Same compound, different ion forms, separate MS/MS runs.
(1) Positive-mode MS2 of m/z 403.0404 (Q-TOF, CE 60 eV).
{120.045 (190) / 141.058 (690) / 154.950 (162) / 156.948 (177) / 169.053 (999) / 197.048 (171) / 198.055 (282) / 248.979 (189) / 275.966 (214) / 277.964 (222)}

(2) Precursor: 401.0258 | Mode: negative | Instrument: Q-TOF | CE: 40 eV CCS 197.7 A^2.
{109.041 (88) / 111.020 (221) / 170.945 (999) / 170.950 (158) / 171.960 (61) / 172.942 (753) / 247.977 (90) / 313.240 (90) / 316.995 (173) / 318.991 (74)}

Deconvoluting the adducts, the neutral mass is 402.0331 from 403.0404 as [M+H]+, 402.0331 from 401.0258 as [M-H]-.
formula: C17H15BrN4O3
fragments: from the [M+H]+ precursor, 275.966 C12H7BrNO2+, 198.055 C12H8NO2+, 197.048 C10H5N4O+, 169.053 C9H5N4+, 141.058 C10H7N+
smiles: c1(Oc2ccc(Br)cc2)ccc(C(=O)NC(C)c2nc(C)no2)cn1
name: 6-(4-bromophenoxy)-N-[1-(3-methyl-1,2,4-oxadiazol-5-yl)ethyl]pyridine-3-carboxamide
